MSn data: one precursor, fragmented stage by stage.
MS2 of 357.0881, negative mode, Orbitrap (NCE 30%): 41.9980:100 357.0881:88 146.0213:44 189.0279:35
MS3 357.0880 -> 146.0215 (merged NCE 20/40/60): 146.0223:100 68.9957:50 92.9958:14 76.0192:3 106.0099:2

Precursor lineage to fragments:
C16H16F3N2O2S- -(C10H13NO2S)-> C6H3F3N-
{"adduct": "[M-H]-", "formula": "C16H17F3N2O2S", "smiles": "O=C(NCCC(CCO)c1cccs1)c1ccc(C(F)(F)F)nc1"}
